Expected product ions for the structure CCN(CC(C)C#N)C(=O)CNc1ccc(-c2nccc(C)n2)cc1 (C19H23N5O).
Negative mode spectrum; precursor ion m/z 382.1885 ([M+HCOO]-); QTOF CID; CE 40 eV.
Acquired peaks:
169.077:44[C11H9N2-] 184.095:2 196.085:7 198.105:26[C12H12N3-] 224.082:7[C13H10N3O-] 269.140:100[C15H17N4O-]
Ion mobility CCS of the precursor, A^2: 199.3
